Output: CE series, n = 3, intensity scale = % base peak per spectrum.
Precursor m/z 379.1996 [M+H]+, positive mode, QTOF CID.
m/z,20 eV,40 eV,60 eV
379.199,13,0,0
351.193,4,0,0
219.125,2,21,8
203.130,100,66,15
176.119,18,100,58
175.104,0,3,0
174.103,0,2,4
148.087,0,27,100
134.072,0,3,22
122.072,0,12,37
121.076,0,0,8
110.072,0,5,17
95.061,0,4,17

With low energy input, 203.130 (C11H15N4+) is the prominent product ion; with high energy input, 148.087 (C8H10N3+) is.
FRAGMENTS	219.125 C11H15N4O+, 203.130 C11H15N4+, 176.119 C10H14N3+, 148.087 C8H10N3+, 134.072 C7H8N3+, 122.072 C6H8N3+, 110.072 C5H8N3+, 95.061 C5H7N2+
FORMULA	C19H22N8O
SMILES	Cc1ccc(N2CCCC(NC(=O)Cn3nnc(-c4ccccc4)n3)C2)nn1
